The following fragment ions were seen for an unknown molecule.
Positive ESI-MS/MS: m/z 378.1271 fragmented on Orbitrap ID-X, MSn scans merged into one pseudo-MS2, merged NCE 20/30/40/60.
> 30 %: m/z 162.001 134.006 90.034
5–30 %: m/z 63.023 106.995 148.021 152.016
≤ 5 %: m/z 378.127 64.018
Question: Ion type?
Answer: [M+H]+
Question: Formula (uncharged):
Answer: C21H19N3O2S
Question: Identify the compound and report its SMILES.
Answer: CC(C)NC(=O)Cn1cc(C(=O)c2cc3cccnc3s2)c2ccccc21
